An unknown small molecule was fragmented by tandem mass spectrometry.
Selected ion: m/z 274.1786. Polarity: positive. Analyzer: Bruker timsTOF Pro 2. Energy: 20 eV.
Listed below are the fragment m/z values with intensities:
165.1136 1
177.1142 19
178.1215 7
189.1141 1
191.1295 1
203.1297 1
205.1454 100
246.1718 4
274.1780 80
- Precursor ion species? [M+H]+
- Dominant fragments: 205.1454 C11H17N4+, 178.1215 C9H14N4+, 177.1142 C9H13N4+
- Neutral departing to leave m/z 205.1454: C2H3N3
- Top-ranked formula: C13H19N7
- Calc. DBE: 8
- Annotated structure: C(CCn1ccnn1)Nc1cc(N2CCCC2)ncn1
